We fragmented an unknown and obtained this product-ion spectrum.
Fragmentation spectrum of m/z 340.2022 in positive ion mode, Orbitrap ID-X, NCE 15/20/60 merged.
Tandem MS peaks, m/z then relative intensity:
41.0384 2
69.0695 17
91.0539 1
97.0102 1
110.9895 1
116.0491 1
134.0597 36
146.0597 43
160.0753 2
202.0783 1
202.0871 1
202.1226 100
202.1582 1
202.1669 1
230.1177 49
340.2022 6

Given [M+H]+, one obtains M = 340.2022 - 1.0073 = 339.1949 Da.
Q: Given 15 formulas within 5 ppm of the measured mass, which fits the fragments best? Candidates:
C20H25N3O2 +0.7 ppm, 98%
C10H23F2N9O2 +1.9 ppm, 67%
C17H26FN3O3 -2.6 ppm, 79%
C18H30NO3P -4.1 ppm, 79%
Fragment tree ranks C20H25N3O2 first (+0.7 ppm, RDBE 10).
Top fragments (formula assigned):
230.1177 C14H16NO2+, loss of C6H10N2
202.1226 C13H16NO+, loss of C7H10N2O
146.0597 C9H8NO+, loss of C11H18N2O
134.0597 C8H8NO+, loss of C12H18N2O
69.0695 C5H9+, loss of C15H17N3O2
It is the C20H25N3O2 compound drawn as C(CNC(=O)C(C(C)CC)N1Cc2ccccc2C1=O)n1cccc1.
